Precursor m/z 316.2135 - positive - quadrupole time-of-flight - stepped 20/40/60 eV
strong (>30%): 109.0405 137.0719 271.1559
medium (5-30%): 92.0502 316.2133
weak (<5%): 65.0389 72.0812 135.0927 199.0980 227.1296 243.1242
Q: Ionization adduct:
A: [M+H]+
Q: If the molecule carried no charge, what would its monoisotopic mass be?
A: 315.2059
Q: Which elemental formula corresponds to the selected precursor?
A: C17H26N5O+
Q: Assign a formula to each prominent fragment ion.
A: 271.1559 C15H19N4O+; 227.1296 C13H15N4+; 137.0719 C7H9N2O+; 109.0405 C5H5N2O+; 92.0502 C6H6N+
Q: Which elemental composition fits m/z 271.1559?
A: C15H19N4O+
Q: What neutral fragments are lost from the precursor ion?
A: C2H7N (dimethylamine or ethylamine) to 271.1559
Q: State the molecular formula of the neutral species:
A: C17H25N5O
Q: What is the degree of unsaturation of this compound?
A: 8
Q: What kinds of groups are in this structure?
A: amide, tertiary amine, pyridine, pyrazole
Q: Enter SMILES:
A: CCn1nc(C)cc1C(=O)N(CCN(C)C)Cc1ccccn1
